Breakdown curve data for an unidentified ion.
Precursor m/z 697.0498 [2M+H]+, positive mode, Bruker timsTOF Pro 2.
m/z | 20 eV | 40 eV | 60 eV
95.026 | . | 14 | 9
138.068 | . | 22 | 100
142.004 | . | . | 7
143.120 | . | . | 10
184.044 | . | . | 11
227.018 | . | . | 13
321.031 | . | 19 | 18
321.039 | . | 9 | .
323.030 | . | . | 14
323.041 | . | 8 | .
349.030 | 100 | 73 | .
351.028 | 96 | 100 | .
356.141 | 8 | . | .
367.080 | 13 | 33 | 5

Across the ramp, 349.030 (C14H14BrN4O2+) is the base peak at the low end and 138.068 (C6H8N3O+) at the high end.
Identify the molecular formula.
C14H13BrN4O2
SMILES:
O=C1NCCN(C(=O)c2cn[nH]c2)C1c1cccc(Br)c1
